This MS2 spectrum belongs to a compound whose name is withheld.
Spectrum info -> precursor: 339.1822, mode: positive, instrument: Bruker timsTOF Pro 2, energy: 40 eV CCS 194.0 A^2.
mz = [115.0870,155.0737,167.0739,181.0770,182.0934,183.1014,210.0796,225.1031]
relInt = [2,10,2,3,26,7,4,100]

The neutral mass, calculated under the [M+H]+ assumption, is 339.1822 - 1.0073 = 338.1749 Da.
A 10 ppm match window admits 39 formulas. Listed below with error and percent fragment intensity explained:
C11H24ClFN8O +1.1 ppm, 88%
C10H24FN8O2P +1.6 ppm, 97%
C19H22N4O2 +1.9 ppm, 100%
C9H20F2N10O2 +3.1 ppm, 94%
C11H26N6O4S +3.8 ppm, 77%
The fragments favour C19H22N4O2 (+1.9 ppm; RDBE 11).
Working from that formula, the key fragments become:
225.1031 C14H13N2O+, loss of C5H10N2O
210.0796 C13H10N2O+, loss of C6H13N2O
183.1014 C8H13N3O2+, loss of C11H10N
182.0934 C8H12N3O2+, loss of C11H11N
155.0737 C11H9N+, loss of C8H14N3O2
Which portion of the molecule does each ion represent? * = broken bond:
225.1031 *C(=O)NC(C)c1ccc(-c2ccncc2)cc1
210.0796 *C(=O)NC(*)c1ccc(-c2ccncc2)cc1
183.1014 *C(C)NC(=O)N1CC(NC(C)=O)C1
182.0934 *C(C)NC(=O)N1CC(NC(C)=O)C1
Verdict: CC(=O)NC1CN(C(=O)NC(C)c2ccc(-c3ccncc3)cc2)C1 (formula C19H22N4O2).
